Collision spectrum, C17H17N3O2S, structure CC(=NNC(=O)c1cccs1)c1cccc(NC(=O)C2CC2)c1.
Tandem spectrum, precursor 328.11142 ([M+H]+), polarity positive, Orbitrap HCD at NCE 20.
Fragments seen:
strong (>30%): 328.11111 201.10213 110.98978
medium (5-30%): 260.08511 176.08186 125.01667 69.03334
weak (<5%): 310.10089 244.10826
